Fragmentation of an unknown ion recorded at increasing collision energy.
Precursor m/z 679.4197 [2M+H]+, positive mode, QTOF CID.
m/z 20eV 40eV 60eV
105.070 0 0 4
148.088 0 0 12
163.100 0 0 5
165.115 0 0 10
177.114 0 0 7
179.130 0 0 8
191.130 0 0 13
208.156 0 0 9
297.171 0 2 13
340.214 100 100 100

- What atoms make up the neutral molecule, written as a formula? C19H25N5O
- Any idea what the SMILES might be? Cc1nnc(C2CN(C)CC23CN(C(=O)Cc2ccccc2C)C3)[nH]1
